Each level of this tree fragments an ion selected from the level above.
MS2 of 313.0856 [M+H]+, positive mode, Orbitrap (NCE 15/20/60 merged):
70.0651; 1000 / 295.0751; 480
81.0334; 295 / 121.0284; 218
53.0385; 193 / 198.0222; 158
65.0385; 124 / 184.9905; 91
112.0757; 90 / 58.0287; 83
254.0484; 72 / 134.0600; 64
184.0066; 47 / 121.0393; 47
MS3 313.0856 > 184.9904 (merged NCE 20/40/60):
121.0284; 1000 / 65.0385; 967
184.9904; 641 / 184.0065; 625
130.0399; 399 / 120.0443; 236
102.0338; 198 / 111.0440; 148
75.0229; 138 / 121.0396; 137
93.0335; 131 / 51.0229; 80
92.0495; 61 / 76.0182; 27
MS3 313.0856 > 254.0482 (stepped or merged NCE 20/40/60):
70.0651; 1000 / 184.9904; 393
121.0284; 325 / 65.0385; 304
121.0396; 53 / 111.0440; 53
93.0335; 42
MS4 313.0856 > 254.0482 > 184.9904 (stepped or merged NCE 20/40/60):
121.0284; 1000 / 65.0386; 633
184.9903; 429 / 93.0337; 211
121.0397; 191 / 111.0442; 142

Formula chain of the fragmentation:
C13H17N2O5S+ -(C6H12N2O)-> C7H5O4S+
C13H17N2O5S+ -(C2H5NO)-> C11H12NO4S+ -(C4H7N)-> C7H5O4S+
Q: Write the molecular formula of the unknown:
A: C13H16N2O5S
Q: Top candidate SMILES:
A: CNC(=O)C1CCCN1S(=O)(=O)c1ccccc1C(=O)O
